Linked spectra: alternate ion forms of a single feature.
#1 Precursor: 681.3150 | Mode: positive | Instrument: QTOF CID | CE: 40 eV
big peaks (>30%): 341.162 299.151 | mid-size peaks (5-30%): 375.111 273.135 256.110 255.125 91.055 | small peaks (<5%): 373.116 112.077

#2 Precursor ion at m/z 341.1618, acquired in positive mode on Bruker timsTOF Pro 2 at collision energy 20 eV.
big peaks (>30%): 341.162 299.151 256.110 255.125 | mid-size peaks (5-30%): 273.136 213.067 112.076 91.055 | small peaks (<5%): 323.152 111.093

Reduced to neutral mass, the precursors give 340.1539 from 681.3150 as [2M+H]+, 340.1545 from 341.1618 as [M+H]+.
- Determine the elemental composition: C18H20N4O3
- Assign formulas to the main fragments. from the [2M+H]+ precursor, 341.162 C18H21N4O3+; 299.151 C16H19N4O2+; 256.110 C14H14N3O2+; 255.125 C14H15N4O+; 91.055 C7H7+
- SMILES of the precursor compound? CC1CC(=O)NCCN1C(=O)c1ccc(=O)n(Cc2ccccc2)n1
